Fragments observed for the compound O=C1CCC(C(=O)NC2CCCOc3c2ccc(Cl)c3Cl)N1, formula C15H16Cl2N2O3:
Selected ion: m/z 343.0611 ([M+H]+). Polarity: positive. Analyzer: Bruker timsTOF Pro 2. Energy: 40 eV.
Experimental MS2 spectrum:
215.0033 -- 39 <C10H9Cl2O+>, 180.0343 -- 100, 179.0267 -- 30 <C10H8ClO+>, 174.9725 -- 12 <C7H5Cl2O+>, 158.9769 -- 23 <C7H5Cl2+>, 151.0317 -- 16 <C9H8Cl+>, 145.0654 -- 45 <C10H9O+>, 144.0575 -- 8, 143.0494 -- 3 <C10H7O+>, 116.0633 -- 4, 115.0548 -- 5, 84.0444 -- 13 <C4H6NO+>
Ion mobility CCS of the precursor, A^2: 179.3
